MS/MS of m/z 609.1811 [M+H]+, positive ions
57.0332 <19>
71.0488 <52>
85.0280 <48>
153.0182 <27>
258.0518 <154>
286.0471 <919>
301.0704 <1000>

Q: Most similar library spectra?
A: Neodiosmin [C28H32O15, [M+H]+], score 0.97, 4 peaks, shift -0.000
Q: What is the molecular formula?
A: C28H32O15
Q: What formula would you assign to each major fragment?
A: 301.0704 C16H13O6+, 286.0471 C15H10O6+, 258.0518 C14H10O5+, 85.0280 C4H5O2+, 71.0488 C4H7O+
Q: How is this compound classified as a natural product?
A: Shikimates and Phenylpropanoids / Flavonoids / Flavones
Q: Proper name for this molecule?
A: diosmin
Q: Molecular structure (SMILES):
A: COc1ccc(-c2cc(=O)c3c(O)cc(OC4OC(COC5OC(C)C(O)C(O)C5O)C(O)C(O)C4O)cc3o2)cc1O
Q: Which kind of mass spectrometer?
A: Orbitrap ID-X
Q: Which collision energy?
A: NCE 60
